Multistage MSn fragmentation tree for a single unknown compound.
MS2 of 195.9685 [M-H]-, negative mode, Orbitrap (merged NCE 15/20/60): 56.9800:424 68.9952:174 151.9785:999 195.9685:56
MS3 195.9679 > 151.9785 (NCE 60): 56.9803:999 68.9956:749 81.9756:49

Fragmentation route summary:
C5HF3NO2S- -(CO2)-> C4HF3NS-
1. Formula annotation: C5H2F3NO2S
2. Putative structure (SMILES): O=C(O)c1csc(C(F)(F)F)n1
